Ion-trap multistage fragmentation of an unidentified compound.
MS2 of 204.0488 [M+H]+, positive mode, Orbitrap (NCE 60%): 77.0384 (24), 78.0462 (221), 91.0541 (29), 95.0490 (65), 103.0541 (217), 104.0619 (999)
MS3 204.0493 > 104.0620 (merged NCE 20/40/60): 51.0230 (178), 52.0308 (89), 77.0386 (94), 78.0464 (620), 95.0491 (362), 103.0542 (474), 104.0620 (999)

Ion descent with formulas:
C8H11FNO2S+ -(FH3NO2S)-> C8H8+
{"formula": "C8H10FNO2S", "class": "Benzene and substituted derivatives / Phenethylamines", "smiles": "NCCc1ccc(S(=O)(=O)F)cc1"}
